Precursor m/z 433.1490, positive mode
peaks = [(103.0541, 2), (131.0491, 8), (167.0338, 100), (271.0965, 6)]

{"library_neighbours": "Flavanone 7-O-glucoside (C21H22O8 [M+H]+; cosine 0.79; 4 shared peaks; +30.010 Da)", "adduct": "[M+H]+", "formula": "C22H24O9", "fragments": "271.0965 C16H15O4+, 167.0338 C8H7O4+, 131.0491 C9H7O+", "neutral_losses": "C6H10O5 (an anhydrohexose) to 271.0965", "rdbe": "11", "groups": "ketone; alcohol; methoxy; glycoside; benzene ring", "smiles": "C1(c2ccccc2)CC(=O)c2c(OC)cc(OC3OC(CO)C(O)C(O)C3O)cc2O1", "name": "5-MethoxyPinocembroside", "instrument": "Orbitrap ID-X", "collision_energy": "NCE 60%"}
